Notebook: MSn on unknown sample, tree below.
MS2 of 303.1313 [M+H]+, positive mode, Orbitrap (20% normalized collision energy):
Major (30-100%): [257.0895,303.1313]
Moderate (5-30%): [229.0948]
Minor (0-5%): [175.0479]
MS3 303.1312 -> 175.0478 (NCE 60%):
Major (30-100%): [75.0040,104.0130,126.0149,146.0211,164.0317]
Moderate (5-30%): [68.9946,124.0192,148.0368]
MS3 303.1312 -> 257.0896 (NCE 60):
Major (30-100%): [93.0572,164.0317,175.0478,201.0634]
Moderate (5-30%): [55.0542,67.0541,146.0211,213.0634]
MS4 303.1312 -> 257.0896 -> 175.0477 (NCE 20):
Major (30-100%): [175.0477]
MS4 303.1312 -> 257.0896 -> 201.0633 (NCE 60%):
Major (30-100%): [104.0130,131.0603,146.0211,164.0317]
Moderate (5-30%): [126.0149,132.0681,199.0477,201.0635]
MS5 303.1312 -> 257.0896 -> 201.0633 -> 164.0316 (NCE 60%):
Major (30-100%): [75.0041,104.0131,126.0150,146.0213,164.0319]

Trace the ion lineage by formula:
C14H18F3N2O2+ -(C7H12O2)-> C7H6F3N2+
C14H18F3N2O2+ -(C2H6O)-> C12H12F3N2O+ -(C5H6O)-> C7H6F3N2+
C14H18F3N2O2+ -(C2H6O)-> C12H12F3N2O+ -(C3H4O)-> C9H8F3N2+ -(FH4N)-> C9H4F2N+
1. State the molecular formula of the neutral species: C14H17F3N2O2
2. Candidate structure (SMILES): CCOC(=O)C1CCN(c2ccc(C(F)(F)F)cn2)CC1
